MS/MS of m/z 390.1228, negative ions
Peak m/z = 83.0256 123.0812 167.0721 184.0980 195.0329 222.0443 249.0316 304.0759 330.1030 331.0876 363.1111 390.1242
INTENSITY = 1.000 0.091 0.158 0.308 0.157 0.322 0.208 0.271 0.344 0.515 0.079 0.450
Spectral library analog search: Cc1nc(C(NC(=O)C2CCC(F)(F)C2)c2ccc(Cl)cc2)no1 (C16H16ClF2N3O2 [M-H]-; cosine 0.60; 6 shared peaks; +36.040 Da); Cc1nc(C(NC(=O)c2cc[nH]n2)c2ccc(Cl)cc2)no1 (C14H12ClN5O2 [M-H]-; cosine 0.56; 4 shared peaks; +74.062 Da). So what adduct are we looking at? [M-H]-. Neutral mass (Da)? 391.1299. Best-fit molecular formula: C19H22ClN3O4. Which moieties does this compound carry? carboxylic acid; amide; benzene ring; aryl chloride. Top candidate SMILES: Cc1nc(C(NC(=O)CC2CCC(C(=O)O)CC2)c2ccc(Cl)cc2)no1. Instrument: Bruker timsTOF Pro 2. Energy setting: stepped 20/40/60 eV. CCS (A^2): 191.1.
